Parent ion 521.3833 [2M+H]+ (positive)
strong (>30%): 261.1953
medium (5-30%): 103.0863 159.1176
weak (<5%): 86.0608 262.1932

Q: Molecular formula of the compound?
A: C16H24N2O
Q: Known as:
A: (2R)-3-amino-2-methyl-N-[(1R)-1-(5,6,7,8-tetrahydronaphthalen-2-yl)ethyl]propanamide
Q: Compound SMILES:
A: CC(CN)C(=O)NC(C)c1ccc2c(c1)CCCC2
Q: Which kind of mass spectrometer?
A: Bruker timsTOF Pro 2
Q: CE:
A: 20 eV
Q: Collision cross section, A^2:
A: 234.4
